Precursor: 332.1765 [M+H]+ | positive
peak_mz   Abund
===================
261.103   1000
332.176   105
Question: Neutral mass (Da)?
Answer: 331.1685
Question: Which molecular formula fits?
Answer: C21H21N3O
Question: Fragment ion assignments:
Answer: 261.103 C17H13N2O+
Question: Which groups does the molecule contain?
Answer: amide, aniline nitrogen, benzene ring, pyridine, pyrrolidine
Question: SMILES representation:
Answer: O=C(c1ccc(NCc2cnc3ccccc3c2)cc1)N1CCCC1
Question: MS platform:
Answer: Bruker timsTOF Pro 2
Question: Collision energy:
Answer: 20 eV
Question: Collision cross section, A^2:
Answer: 179.3
